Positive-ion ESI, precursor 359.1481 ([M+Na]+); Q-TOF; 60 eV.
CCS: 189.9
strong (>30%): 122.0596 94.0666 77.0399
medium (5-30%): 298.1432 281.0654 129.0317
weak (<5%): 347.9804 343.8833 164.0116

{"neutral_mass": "336.1586", "precursor_ion": "C19H20N4NaO2+", "fragments": "129.0317 C7H6NaO+; 122.0596 C7H8NO+; 94.0666 C6H8N+; 77.0399 C6H5+", "diagnostic_ions": "77.0399 = phenyl", "formula": "C19H20N4O2", "rdbe": "12", "groups": "amide; benzene ring", "smiles": "Cc1nnc(C2Cc3ccccc3CN2C(=O)c2ccc(C)n2C)o1"}
